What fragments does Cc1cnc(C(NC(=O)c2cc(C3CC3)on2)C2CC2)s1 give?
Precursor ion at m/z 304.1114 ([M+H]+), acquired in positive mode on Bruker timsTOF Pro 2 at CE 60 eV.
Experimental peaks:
73.0105 / 10
104.0497 / 8
112.0219 / 30
118.0658 / 9
136.0220 / 19
137.0299 / 100
150.0376 / 55
152.0533 / 18
